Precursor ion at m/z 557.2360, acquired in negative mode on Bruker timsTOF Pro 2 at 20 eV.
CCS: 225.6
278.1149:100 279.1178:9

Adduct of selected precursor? [2M-H]-. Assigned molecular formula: C13H17N3O4.
